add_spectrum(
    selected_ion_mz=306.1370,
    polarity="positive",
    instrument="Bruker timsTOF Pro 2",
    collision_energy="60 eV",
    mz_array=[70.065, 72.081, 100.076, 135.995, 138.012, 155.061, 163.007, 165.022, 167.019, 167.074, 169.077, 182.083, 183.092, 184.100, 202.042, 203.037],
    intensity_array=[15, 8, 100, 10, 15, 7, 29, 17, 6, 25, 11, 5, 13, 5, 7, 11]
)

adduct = [M+H]+
formula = C16H20ClN3O
smiles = Clc1ccc(N2CCC(CN3CCOCC3)C2)c(C#N)c1
